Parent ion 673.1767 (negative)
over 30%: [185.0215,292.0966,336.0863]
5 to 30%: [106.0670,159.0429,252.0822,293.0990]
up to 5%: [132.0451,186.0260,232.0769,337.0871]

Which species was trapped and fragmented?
[2M-H]-
Determine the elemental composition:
C17H14F3NO3
Which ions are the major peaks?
159.0429 C8H6F3-
Structural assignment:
O=C(O)Cc1cccc(NC(=O)Cc2ccccc2C(F)(F)F)c1
MS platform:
Bruker timsTOF Pro 2
CE:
20/40/60 eV combined
Collision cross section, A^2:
233.2
